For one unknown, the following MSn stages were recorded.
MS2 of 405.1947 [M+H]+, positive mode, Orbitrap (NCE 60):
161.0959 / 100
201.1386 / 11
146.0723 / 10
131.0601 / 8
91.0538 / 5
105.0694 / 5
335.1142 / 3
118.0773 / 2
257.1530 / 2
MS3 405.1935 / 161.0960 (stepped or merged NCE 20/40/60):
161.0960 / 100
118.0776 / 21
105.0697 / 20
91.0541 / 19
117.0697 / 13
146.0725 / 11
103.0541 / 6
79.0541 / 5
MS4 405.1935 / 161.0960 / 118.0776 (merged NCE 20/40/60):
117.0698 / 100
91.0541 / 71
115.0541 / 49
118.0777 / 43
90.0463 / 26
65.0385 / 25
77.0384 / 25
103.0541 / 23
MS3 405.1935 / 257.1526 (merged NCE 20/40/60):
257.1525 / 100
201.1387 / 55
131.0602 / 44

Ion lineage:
C20H29N4O3S+, minus C9H16N4O2S gives C11H13O+, minus C2H3O gives C9H10+
Question: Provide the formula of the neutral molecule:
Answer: C20H28N4O3S
Question: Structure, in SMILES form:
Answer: Cn1cc(S(=O)(=O)N2CCCN(C(=O)c3ccc(C(C)(C)C)cc3)CC2)cn1
